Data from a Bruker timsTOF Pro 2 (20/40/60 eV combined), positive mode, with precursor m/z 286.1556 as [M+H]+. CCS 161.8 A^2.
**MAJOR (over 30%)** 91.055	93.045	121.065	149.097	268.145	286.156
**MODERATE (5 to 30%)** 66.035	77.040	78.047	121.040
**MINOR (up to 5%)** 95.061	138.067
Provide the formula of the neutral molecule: C16H19N3O2. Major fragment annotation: 268.145 C16H18N3O+; 121.065 C8H9O+; 93.045 C5H5N2+. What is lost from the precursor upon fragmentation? H2O (water) to 268.145. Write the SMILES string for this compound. COc1cccc(CCCNC(=O)c2cnc(C)cn2)c1. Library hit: N-[3-(3-methoxyphenyl)propyl]-5-methylpyrazine-2-carboxamide.
